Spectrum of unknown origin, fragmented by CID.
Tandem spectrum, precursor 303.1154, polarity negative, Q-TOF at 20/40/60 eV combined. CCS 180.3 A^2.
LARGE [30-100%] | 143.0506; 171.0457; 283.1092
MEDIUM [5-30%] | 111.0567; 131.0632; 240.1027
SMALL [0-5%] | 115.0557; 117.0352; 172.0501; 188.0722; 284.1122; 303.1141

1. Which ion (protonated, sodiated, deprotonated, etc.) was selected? [M-H]-
2. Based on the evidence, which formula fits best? C16H17FN2O3
3. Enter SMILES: Cc1oc2ccccc2c1CC(=O)N1CC(F)CC1C(N)=O
